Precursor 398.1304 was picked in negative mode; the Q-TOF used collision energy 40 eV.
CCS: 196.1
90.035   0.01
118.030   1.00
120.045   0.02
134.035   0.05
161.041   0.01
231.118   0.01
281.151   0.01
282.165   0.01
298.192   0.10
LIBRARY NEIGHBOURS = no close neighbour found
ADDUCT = [M+Cl]-
NEUTRAL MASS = 363.1617
CANDIDATE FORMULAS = C18H25N3O3S (-1.8 ppm), C14H21N9OS (+5.6 ppm), C14H26F4NO3P (+6.5 ppm), C18H25ClF3NO (+9.1 ppm); 67 CHNOPSFCl formulas within 10 ppm
FORMULA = C18H25N3O3S
PRECURSOR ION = C18H25ClN3O3S-
FRAGMENTS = 118.030 C7H4NO-
RDBE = 8
SMILES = C1(CN2CCC(NS(=O)(=O)Cc3noc4ccccc34)C2)CCCC1
